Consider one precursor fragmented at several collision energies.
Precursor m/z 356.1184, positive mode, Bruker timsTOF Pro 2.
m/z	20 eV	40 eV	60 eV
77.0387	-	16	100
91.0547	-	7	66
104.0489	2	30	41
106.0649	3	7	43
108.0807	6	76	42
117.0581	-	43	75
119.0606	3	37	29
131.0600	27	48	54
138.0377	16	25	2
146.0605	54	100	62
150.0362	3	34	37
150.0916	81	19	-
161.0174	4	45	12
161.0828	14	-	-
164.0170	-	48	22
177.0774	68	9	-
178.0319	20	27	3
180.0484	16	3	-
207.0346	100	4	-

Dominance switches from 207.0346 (C8H7N4OS+) to 77.0387 (C6H5+) across the collision energy range.
What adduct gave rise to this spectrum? [M+H]+
Which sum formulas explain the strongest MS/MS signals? 207.0346 C8H7N4OS+; 180.0484 C9H10NOS+; 178.0319 C9H8NOS+; 164.0170 C8H6NOS+; 161.0828 C8H9N4+; 150.0916 C9H12NO+; 150.0362 C8H8NS+; 146.0605 C9H8NO+
Based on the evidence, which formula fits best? C17H17N5O2S
Identify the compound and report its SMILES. Cc1ccc(NC(=O)CS(=O)Cc2nnnn2-c2ccccc2)cc1
Putative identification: N-(4-methylphenyl)-2-[(1-phenyl-1H-1,2,3,4-tetrazol-5-yl)methanesulfinyl]acetamide
